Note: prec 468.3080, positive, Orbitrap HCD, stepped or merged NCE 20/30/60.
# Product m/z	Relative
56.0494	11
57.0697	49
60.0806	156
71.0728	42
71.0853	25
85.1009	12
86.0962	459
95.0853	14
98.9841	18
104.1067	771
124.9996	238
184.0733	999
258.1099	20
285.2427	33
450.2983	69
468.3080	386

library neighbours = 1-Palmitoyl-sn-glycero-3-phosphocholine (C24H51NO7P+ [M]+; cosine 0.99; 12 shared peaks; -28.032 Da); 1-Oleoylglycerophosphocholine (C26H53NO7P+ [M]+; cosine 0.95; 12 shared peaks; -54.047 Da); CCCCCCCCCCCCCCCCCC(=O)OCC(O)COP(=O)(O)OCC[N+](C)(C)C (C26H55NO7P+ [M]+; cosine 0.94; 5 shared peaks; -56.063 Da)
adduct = [M]+
formula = C22H47NO7P+
fragments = 450.2983 C22H45NO6P+; 184.0733 C5H15NO4P+; 124.9996 C2H6O4P+; 104.1067 C5H14NO+; 86.0962 C5H12N+; 71.0728 C4H9N+; 60.0806 C3H10N+; 57.0697 C4H9+
neutral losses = H2O (water) to 450.2983
class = Lipids and lipid-like molecules > Glycerophospholipids
np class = Fatty acids > Glycerophospholipids > Glycerophosphocholines
name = 1-Myristoyl-sn-glycero-3-phosphocholine
smiles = C(CCCCCCCC)CCCCC(=O)OCC(O)COP(=O)(O)OCC[N+](C)(C)C
reported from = Homo sapiens
